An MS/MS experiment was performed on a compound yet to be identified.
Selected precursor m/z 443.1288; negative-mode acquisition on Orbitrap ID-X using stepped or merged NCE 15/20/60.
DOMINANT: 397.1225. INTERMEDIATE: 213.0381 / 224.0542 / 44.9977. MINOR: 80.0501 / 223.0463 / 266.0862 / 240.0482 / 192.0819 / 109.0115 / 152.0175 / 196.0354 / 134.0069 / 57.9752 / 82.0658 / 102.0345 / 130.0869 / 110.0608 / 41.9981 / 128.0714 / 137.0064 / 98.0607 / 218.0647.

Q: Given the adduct [M+HCOO]-, what is the neutral mass? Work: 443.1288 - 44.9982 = 398.1306 Da.
Of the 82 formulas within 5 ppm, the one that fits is C21H22N2O4S (+1.4 ppm, RDBE 12).
Observed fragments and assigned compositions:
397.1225 C21H21N2O4S-, loss of formic acid from the adduct (CH2O2)
240.0482 C14H10NOS-, loss of C8H13NO5
224.0542 C14H10NS-, loss of C8H13NO6
223.0463 C14H9NS-, loss of C8H14NO6
80.0501 C5H6N-, loss of C17H17NO6S
Substructures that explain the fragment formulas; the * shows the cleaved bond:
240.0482 *C(c1ccccc1)n1sc2ccccc2c1=O
In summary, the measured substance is O=C(C(c1ccccc1)n1sc2ccccc2c1=O)N1CC(CO)C(CO)C1, of composition C21H22N2O4S.
